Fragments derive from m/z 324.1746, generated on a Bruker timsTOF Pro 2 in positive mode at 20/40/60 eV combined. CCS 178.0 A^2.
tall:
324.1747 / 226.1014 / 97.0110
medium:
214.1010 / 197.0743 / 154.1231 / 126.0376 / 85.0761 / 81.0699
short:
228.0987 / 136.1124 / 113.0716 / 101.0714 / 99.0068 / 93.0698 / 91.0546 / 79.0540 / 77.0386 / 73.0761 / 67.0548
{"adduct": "[M+H]+", "formula": "C16H25N3O2S", "groups": "amide, secondary amine, tertiary amine, thiophene", "name": "2-{3-oxa-7,10-diazaspiro[5.6]dodecan-7-yl}-N-[(thiophen-2-yl)methyl]acetamide", "smiles": "O=C(CN1CCNCCC12CCOCC2)NCc1cccs1"}
